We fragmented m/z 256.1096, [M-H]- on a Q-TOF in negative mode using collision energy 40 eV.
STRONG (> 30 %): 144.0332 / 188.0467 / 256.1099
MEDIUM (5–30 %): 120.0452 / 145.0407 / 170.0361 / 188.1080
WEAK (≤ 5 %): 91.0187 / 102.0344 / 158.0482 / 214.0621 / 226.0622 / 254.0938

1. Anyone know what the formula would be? C14H15N3O2
2. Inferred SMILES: O=C(NC1CCCC1)c1ccc(-c2ncno2)cc1
